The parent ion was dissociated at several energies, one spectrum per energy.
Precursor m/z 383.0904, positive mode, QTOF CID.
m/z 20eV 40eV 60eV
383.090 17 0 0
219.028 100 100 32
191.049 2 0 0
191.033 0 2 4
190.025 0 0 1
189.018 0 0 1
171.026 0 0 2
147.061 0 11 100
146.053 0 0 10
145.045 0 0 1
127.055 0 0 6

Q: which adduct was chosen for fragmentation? [M+H]+. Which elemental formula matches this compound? C17H19FN2O3S2. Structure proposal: Cc1cc(C(=O)N2CCC(NS(C)(=O)=O)C2)sc1-c1ccc(F)cc1. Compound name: N-{1-[5-(4-fluorophenyl)-4-methylthiophene-2-carbonyl]pyrrolidin-3-yl}methanesulfonamide.
